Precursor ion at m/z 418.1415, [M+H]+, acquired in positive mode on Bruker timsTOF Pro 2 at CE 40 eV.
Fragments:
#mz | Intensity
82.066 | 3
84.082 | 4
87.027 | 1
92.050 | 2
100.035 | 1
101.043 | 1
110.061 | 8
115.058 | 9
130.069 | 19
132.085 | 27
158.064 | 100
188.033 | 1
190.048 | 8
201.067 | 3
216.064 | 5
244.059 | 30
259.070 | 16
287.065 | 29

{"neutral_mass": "417.1334", "precursor_ion": "C18H23F3N3O3S+", "fragments": "216.064 C10H9F3NO+, 190.048 C8H7F3NO+, 132.085 C6H14NS+, 130.069 C6H12NS+, 115.058 C6H11S+", "formula": "C18H22F3N3O3S", "rdbe": "8", "groups": "lactam, urea, thioether, benzene ring, pyrrolidine, trifluoromethyl", "name": "3-[(methylsulfanyl)methyl]-N-{2-oxo-1-[3-(trifluoromethoxy)phenyl]pyrrolidin-3-yl}pyrrolidine-1-carboxamide", "smiles": "N1(C(=O)NC2CCN(c3cccc(OC(F)(F)F)c3)C2=O)CCC(CSC)C1"}
